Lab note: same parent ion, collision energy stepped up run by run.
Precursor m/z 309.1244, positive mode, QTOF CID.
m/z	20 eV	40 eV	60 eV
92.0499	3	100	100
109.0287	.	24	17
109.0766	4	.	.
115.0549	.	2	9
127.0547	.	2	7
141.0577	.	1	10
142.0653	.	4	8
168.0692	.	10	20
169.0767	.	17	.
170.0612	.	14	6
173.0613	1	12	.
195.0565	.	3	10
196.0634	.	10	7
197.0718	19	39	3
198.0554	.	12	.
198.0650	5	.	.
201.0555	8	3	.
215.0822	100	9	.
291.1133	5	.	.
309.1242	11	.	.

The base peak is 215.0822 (C12H11N2O2+) when the collision energy is low and 92.0499 (C6H6N+) when it is high.
1. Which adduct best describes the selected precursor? [M+H]+
2. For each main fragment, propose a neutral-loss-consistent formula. 215.0822 C12H11N2O2+, 198.0554 C12H8NO2+, 197.0718 C12H9N2O+, 195.0565 C12H7N2O+, 173.0613 C11H9O2+, 170.0612 C11H8NO+, 169.0767 C11H9N2+, 168.0692 C11H8N2+
3. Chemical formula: C18H16N2O3
4. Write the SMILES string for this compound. O=C(NCc1ccccn1)c1occc1COc1ccccc1
